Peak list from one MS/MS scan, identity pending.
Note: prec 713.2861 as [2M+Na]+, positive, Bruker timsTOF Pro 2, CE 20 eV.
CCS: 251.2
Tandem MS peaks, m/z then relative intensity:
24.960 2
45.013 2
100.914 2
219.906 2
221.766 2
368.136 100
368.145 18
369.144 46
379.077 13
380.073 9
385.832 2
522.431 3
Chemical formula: C18H20FN3O3. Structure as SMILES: COc1cccc(C(=O)N2CCCC(c3noc(C4CC4)n3)C2)c1F. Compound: 3-(5-cyclopropyl-1,2,4-oxadiazol-3-yl)-1-(2-fluoro-3-methoxybenzoyl)piperidine.
